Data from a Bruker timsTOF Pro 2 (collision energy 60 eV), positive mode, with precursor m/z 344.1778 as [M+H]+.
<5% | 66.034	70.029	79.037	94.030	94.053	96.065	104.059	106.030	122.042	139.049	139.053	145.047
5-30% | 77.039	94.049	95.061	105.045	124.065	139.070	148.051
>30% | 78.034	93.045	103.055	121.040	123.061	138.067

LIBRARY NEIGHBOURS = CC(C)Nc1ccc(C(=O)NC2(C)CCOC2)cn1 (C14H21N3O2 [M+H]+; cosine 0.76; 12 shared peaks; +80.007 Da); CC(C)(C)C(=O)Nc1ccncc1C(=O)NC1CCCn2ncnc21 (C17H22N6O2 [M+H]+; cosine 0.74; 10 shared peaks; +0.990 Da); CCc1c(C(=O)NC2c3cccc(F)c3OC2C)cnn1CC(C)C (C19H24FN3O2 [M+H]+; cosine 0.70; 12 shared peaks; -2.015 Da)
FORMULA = C19H22FN3O2
FRAGMENTS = 138.067 C6H8N3O+, 123.061 C8H8F+, 121.040 C6H5N2O+, 105.045 C6H5N2+, 78.034 C5H4N+, 77.039 C6H5+, 70.029 C3H4NO+
SMILES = CC(NC(=O)c1ccc(NC(=O)C(C)(C)C)nc1)c1ccc(F)cc1
